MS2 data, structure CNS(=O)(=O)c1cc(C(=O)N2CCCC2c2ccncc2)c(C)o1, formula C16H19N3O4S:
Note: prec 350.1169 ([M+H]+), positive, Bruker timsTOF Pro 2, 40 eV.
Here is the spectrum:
below 5% at m/z 81.034 [C5H5O+] / 271.109.
5-30% at m/z 80.050 [C5H6N+] / 97.028 / 130.066 [C9H8N+] / 132.081 [C9H10N+] / 147.092 [C9H11N2+] / 204.015 / 350.118 [C16H20N3O4S+].
above 30% of base peak at m/z 202.018 [C7H8NO4S+].
CCS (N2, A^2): 178.5
